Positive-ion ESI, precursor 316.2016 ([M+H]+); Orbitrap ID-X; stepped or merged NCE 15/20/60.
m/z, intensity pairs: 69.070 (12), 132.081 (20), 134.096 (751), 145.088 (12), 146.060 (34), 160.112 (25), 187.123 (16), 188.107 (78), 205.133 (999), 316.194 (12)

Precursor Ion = C18H26N3O2+
Fragments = 205.133 C12H17N2O+, 188.107 C12H14NO+, 146.060 C9H8NO+, 134.096 C9H12N+
Formula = C18H25N3O2
Rdbe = 8
Name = 1-CYCLOPENTYL-3-[1-(3,4-DIMETHYLPHENYL)-2-OXOPYRROLIDIN-3-YL]UREA
Smiles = Cc1ccc(N2CCC(NC(=O)NC3CCCC3)C2=O)cc1C
